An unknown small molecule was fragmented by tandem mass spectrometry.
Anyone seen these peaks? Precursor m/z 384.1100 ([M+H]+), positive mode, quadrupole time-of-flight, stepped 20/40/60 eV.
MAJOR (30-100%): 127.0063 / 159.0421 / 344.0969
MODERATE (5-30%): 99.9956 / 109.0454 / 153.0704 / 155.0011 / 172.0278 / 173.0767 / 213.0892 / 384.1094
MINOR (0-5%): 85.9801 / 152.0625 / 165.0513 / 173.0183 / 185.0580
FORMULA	C18H17ClF3N3O
SMILES	Cc1ncc(Cl)c(C(=O)NC2CCCC2c2ccccc2C(F)(F)F)n1
NAME	5-chloro-2-methyl-N-{2-[2-(trifluoromethyl)phenyl]cyclopentyl}pyrimidine-4-carboxamide
